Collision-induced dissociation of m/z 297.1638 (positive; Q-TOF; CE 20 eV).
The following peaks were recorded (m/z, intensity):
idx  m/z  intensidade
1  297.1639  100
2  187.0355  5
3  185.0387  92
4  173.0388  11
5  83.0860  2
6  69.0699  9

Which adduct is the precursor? [M+H]+
Which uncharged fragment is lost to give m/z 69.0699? C10H16N2O2S
Formula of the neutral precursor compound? C15H24N2O2S
Identify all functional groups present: sulfone; pyridine
Translate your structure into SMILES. CC(C)C1CN(c2ccc(S(C)(=O)=O)cn2)C1C(C)C
Assigned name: 2-[2,3-bis(propan-2-yl)azetidin-1-yl]-5-methanesulfonylpyridine
